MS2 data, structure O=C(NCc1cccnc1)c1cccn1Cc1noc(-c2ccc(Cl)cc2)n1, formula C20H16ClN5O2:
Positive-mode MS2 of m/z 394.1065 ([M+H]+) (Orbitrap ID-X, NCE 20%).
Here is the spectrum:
105.0447:16[C6H5N2+] 109.0760:17[C6H9N2+] 135.0553:17[C7H7N2O+] 214.0978:13[C12H12N3O+] 258.0432:31[C13H9ClN3O+] 260.0587:16[C13H11ClN3O+] 286.0385:32[C14H9ClN3O2+] 394.1070:100[C20H17ClN5O2+]
